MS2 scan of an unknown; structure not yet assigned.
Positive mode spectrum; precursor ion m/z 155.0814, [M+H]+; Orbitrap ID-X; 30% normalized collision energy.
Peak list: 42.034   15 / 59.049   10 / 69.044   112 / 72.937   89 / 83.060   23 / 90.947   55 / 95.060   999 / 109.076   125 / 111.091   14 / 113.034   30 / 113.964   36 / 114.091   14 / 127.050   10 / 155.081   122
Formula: C7H10N2O2
Smiles: Cn1cc(CCC(=O)O)cn1
